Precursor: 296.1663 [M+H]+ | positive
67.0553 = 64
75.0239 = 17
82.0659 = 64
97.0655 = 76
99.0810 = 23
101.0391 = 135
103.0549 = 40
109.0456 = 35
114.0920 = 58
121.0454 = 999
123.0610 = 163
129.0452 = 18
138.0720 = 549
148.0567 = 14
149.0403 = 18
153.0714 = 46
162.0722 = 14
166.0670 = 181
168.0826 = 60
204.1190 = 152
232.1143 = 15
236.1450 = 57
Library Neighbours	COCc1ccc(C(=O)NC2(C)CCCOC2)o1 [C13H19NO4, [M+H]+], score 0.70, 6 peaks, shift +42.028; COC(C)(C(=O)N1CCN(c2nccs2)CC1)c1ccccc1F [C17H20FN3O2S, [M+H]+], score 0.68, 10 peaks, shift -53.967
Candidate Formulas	C16H22FNO3 (+2.2 ppm), C19H21NO2 (+6.1 ppm), C9H25N7S2 (-7.7 ppm), C13H26FNO3S (-9.2 ppm); 17 CHNOPSFCl formulas within 10 ppm
Formula	C16H22FNO3
Precursor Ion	C16H23FNO3+
Fragments	204.1190 C13H15FN+, 166.0670 C9H9FNO+, 138.0720 C8H9FN+, 123.0610 C8H8F+, 121.0454 C8H6F+, 101.0391 C8H5+, 97.0655 C6H9O+, 67.0553 C5H7+
Smiles	C1(NC(=O)C(C)(OC)c2ccccc2F)CCCC1OC
Name	2-(2-fluorophenyl)-2-methoxy-N-(2-methoxycyclopentyl)propanamide
Instrument	Bruker timsTOF Pro 2
Collision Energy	40 eV
Ccs	164.9
